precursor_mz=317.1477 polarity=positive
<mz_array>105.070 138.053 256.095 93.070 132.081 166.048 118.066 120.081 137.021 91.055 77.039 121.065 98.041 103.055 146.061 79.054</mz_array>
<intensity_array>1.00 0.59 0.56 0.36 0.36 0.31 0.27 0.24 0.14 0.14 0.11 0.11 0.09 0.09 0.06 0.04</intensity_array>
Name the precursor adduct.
[M+H]+
Monoisotopic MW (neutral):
316.1399
Candidate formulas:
C15H19F3N2O2 (+1.8 ppm), C10H20ClF3N6 (+4.5 ppm), C10H26ClN4O3P (-8.5 ppm); 42 CHNOPSFCl formulas within 10 ppm
Predicted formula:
C15H19F3N2O2
Predicted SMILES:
COCc1ccccc1CNC(=O)C1CNCC1C(F)(F)F
Instrument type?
Bruker timsTOF Pro 2
CE:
40 eV
Collision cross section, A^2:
169.7
